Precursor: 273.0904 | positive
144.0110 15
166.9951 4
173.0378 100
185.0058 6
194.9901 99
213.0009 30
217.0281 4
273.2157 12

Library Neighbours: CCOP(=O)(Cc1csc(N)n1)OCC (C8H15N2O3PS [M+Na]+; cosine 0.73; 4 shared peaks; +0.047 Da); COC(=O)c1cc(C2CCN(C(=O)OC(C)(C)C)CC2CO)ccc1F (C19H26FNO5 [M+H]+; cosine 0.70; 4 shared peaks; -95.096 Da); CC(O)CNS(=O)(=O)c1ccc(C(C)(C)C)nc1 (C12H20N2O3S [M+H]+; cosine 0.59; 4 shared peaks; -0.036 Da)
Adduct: [M+H]+
Candidate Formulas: C11H16N2O4S (+0.2 ppm), C19H12O2 (-2.2 ppm), C11H14ClFN4O (-3.3 ppm), C12H9FN6O (+3.4 ppm), C8H17FN2O5S (-4.0 ppm); 18 CHNOPSFCl formulas within 5 ppm
Formula: C11H16N2O4S
Instrument: Orbitrap ID-X
Collision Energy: 20% (normalized)
